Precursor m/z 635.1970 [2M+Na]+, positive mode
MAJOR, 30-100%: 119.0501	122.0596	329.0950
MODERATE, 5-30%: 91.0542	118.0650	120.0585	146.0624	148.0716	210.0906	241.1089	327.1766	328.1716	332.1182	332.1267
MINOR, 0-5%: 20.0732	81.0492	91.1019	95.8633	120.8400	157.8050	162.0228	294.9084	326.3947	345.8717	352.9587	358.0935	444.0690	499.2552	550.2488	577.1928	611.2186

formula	C15H18N2O3S
precursor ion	C30H36N4NaO6S2+
fragments	146.0624 C6H12NOS+; 118.0650 C8H8N+
smiles	CC1(C)CCCN1S(=O)(=O)c1ccccc1-c1ccno1
instrument	Bruker timsTOF Pro 2
collision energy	60 eV
ccs	236.5
